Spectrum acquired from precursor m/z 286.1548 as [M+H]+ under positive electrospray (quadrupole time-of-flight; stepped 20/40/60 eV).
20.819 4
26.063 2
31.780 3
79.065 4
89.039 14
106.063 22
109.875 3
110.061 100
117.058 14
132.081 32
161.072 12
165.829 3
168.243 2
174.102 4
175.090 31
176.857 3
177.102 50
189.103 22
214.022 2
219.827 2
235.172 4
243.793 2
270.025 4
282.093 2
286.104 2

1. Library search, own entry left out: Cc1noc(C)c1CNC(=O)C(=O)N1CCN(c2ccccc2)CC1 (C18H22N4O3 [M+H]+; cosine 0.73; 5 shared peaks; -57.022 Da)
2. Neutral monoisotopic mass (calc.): 285.1477
3. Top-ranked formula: C16H19N3O2
4. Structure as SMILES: Cc1noc(C)c1CN1CCCc2c(C(N)=O)cccc21
